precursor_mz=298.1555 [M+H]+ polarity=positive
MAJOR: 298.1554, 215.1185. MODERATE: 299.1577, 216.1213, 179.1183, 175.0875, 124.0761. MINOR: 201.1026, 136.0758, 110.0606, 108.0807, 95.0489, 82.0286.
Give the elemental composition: C17H19N3O2. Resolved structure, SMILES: c1cc(C#N)cc(OCCN2CCCC2c2cc(C)no2)c1. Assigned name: 3-{2-[2-(3-methyl-1,2-oxazol-5-yl)pyrrolidin-1-yl]ethoxy}benzonitrile. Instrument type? Bruker timsTOF Pro 2. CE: 20 eV. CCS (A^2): 172.8.
